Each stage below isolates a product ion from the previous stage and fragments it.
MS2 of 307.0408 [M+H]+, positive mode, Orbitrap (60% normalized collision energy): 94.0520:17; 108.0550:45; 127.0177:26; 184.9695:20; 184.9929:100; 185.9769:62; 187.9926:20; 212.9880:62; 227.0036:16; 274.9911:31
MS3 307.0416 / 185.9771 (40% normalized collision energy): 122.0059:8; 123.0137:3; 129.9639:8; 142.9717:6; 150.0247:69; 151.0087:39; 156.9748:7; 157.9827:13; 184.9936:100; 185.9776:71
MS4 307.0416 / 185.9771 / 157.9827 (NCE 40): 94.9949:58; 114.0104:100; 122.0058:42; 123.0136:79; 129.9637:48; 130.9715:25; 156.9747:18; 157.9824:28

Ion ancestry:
C13H12ClN4OS+, minus C6H7N3 gives C7H5ClNOS+, minus CO gives C6H5ClNS+
Formula: C13H11ClN4OS
Name: 7-chloro-4-methoxy-N-[(pyrimidin-2-yl)methyl]-1,3-benzothiazol-2-amine
Smiles: COc1ccc(Cl)c2sc(NCc3ncccn3)nc12
